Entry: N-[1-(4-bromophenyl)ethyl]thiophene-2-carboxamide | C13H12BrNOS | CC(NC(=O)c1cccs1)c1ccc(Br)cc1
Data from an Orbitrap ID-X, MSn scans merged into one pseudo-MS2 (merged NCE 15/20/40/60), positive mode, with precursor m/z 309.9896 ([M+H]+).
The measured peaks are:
large at m/z 78.046 [C6H6+], 104.062 [C8H8+], 110.990 [C5H3OS+], 128.016 [C5H6NOS+], 182.980 [C8H8Br+].
medium at m/z 44.013 [CH2NO+], 77.038 [C6H5+], 82.995 [C4H3S+], 85.010 [C4H5S+], 103.054 [C8H7+].
small at m/z 44.979, 51.023, 52.031, 95.049, 309.990 [C13H13BrNOS+].
